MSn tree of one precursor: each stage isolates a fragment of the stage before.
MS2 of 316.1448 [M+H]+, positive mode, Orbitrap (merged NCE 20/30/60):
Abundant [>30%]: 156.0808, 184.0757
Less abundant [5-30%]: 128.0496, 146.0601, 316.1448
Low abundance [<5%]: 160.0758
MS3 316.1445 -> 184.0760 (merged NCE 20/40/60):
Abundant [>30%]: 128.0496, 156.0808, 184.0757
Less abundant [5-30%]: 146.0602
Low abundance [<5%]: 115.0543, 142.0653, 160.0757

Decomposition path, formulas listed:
C20H18N3O+ -(C8H8N2)-> C12H10NO+
{"formula": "C20H17N3O", "smiles": "c1(NC(=O)CCc2ccc3ccccc3n2)cccc2cc[nH]c12"}
